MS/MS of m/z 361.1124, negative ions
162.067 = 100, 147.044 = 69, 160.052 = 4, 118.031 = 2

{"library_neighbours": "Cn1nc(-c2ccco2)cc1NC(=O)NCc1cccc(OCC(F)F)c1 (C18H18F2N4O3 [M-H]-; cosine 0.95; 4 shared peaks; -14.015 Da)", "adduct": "[M-H]-", "candidate_formulas": "C17H16F2N4O3 (+1.7 ppm), C14H29Cl2O4P (+4.5 ppm), C10H19N8O5P (-5.3 ppm); 107 CHNOPSFCl formulas within 10 ppm", "formula": "C17H16F2N4O3", "smiles": "Cn1nc(-c2ccco2)cc1NC(=O)NCc1cccc(OC(F)F)c1", "instrument": "Bruker timsTOF Pro 2", "collision_energy": "40 eV", "ccs": "188.6"}
